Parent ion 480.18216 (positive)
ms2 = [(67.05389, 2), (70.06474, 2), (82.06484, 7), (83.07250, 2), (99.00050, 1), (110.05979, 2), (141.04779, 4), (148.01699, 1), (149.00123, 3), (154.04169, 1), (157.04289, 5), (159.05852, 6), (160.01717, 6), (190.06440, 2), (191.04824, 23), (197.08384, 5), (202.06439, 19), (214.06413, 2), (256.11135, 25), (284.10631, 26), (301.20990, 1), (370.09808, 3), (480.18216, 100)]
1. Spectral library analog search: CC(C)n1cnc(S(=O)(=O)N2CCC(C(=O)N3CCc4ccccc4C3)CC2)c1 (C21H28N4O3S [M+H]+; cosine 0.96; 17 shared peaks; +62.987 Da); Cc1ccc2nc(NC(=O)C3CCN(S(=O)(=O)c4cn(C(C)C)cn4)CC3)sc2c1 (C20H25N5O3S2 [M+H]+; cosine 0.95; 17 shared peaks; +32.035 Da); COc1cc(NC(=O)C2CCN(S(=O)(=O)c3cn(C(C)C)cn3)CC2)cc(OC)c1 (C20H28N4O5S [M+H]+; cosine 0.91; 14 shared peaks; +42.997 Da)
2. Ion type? [M+H]+
3. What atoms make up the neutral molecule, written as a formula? C22H30ClN5O3S
4. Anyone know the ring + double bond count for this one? 10
5. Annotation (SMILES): CC(C)n1cnc(S(=O)(=O)N2CCC(C(=O)N3CCN(c4cccc(Cl)c4)CC3)CC2)c1
6. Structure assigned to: 1-(3-CHLOROPHENYL)-4-(1-{[1-(PROPAN-2-YL)-1H-IMIDAZOL-4-YL]SULFONYL}PIPERIDINE-4-CARBONYL)PIPERAZINE
7. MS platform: Orbitrap ID-X
8. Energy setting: NCE 20/45/60 merged
